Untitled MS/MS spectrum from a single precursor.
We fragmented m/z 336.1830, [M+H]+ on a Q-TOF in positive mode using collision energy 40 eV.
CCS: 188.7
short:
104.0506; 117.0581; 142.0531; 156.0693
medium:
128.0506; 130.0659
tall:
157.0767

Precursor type [M+H]+; M(neutral) = 336.1830 - 1.0073 = 335.1757 Da.
Formula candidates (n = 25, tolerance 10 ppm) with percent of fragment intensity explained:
C16H22FN5O2 -0.1 ppm, 100%
C17H26N3O2P -1.6 ppm, 100%
C18H26ClN3O -2.1 ppm, 100%
C19H21N5O +3.3 ppm, 100%
C16H25N5OS -6.7 ppm, 100%
Equal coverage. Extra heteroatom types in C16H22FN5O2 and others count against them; C19H21N5O stands (+3.3 ppm, RDBE 12).
Top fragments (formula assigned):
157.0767 C10H9N2+, loss of C9H13N3O
130.0659 C9H8N+, loss of C10H14N4O
128.0506 C9H6N+, loss of C10H16N4O
117.0581 C8H7N+, loss of C11H15N4O
Cleaved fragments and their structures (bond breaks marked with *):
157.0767 *Cc1cnn(-c2ccccc2)c1
What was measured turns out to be c1ccc(-n2cc(CNc3cccnc3N3CCOCC3)cn2)cc1, i.e. C19H21N5O.
